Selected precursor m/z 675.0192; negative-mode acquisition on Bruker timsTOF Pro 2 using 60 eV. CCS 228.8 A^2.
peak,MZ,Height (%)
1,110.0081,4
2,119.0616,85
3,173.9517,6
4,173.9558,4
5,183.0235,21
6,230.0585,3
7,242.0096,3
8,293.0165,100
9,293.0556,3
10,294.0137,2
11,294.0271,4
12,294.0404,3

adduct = [2M-H]-
formula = C14H11ClN2O4S
precursor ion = C28H21Cl2N4O8S2-
fragments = 183.0235 C7H7N2O2S-, 119.0616 C7H7N2-
groups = carboxylic acid; sulfonamide; benzene ring; pyridine; aryl chloride
smiles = O=C(O)c1ccc(S(=O)(=O)N2CCc3cnccc32)cc1Cl
